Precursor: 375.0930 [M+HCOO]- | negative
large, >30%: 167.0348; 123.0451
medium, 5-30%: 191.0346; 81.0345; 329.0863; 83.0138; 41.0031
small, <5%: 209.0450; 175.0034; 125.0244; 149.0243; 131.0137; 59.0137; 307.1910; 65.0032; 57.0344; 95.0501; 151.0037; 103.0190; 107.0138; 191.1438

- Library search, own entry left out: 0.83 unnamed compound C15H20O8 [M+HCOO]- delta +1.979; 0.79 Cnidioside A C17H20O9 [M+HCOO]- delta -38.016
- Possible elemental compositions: C14H18O9 (-0.9 ppm), C12H18ClF3N2O3 (-3.1 ppm), C15H14N4O5 (-4.9 ppm); 39 CHNOPSFCl formulas within 5 ppm
- Chemical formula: C14H18O9
- Ion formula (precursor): C15H19O11-
- Report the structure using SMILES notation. CC(=O)c1c(O)cc(OC2OC(CO)C(O)C(O)C2O)cc1O
- Any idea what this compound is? Phloracetophenone 4'-O-glucoside
- Which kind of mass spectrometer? Orbitrap ID-X, MSn scans merged into one pseudo-MS2
- Collision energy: NCE 20/30/40/60 merged
